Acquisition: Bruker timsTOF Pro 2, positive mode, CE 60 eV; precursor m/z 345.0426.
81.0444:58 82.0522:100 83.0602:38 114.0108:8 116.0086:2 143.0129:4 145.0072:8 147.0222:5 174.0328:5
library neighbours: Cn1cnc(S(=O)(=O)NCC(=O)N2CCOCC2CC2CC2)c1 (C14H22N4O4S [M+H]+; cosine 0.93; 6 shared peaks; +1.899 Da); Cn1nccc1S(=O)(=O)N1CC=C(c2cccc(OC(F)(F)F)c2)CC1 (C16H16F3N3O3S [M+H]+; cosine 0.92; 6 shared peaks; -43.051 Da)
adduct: [M+H]+
candidate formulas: C12H13ClN4O4S (+2.1 ppm), C12H12F4O5S (+3.4 ppm), C14H9F4N2O2P (+4.5 ppm); 129 CHNOPSFCl formulas within 10 ppm
formula: C12H13ClN4O4S
fragments: 83.0602 C4H7N2+, 82.0522 C4H6N2+, 81.0444 C4H5N2+
groups: amide; phenol; sulfonamide; benzene ring; imidazole; aryl chloride
smiles: Cn1cnc(S(=O)(=O)NCC(=O)Nc2ccc(Cl)cc2O)c1
name: N-(4-chloro-2-hydroxyphenyl)-2-(1-methyl-1H-imidazole-4-sulfonamido)acetamide
